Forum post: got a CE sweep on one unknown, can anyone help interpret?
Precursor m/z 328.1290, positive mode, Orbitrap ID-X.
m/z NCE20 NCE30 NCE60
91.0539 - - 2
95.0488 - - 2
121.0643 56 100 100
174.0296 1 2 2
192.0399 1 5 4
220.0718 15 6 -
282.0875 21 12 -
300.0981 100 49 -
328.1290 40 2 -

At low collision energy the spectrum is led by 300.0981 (C15H14N3O4+); at high energy, 121.0643 (C8H9O+) takes over.
Q: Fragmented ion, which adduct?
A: [M+H]+
Q: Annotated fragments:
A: 300.0981 C15H14N3O4+; 282.0875 C15H12N3O3+; 220.0718 C10H10N3O3+; 121.0643 C8H9O+
Q: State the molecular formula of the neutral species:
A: C17H17N3O4
Q: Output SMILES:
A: CCOC(=O)c1c[nH]c2c(cnn2Cc2ccc(OC)cc2)c1=O
